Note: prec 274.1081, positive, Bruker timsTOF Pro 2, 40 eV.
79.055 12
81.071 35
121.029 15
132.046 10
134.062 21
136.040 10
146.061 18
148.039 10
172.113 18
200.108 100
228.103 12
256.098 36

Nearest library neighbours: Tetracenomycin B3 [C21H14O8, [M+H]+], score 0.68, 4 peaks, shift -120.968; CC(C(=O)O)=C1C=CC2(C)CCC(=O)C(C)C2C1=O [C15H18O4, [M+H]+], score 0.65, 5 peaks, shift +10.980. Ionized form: [M+H]+. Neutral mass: 273.1001. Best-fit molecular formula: C15H15NO4. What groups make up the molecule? carboxylic acid; imide; benzene ring. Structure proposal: OC(=O)c1cccc(N2C(=O)C3CCCCC3C2=O)c1.
